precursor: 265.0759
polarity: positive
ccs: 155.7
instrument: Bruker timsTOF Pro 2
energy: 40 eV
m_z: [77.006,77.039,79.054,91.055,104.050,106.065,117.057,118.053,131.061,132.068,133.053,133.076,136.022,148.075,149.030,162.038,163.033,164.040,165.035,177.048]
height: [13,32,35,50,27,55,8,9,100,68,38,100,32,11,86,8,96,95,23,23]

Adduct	[M+H]+
Formula	C11H12N4O2S
Smiles	COC(=O)CSc1nnnn1-c1cccc(C)c1
